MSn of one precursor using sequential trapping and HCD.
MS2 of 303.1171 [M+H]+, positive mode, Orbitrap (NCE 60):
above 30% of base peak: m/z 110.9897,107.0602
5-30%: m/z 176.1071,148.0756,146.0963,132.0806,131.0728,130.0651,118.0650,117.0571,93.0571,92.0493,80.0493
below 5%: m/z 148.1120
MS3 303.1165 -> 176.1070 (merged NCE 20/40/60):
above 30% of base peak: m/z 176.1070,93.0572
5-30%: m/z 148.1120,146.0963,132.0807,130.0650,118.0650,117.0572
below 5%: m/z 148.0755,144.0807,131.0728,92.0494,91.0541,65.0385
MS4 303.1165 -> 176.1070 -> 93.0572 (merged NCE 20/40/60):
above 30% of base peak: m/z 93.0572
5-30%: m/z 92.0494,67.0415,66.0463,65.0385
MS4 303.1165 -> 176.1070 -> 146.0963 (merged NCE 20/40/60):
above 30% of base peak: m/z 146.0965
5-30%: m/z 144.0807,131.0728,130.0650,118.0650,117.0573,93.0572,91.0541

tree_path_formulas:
C16H19N2O2S+ -(C5H5NOS)-> C11H14NO+ -(C5H7O)-> C6H7N+
C16H19N2O2S+ -(C5H5NOS)-> C11H14NO+ -(CH2O)-> C10H12N+
formula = C16H18N2O2S
smiles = O=C(NC(c1cccnc1)C1CCOCC1)c1ccsc1
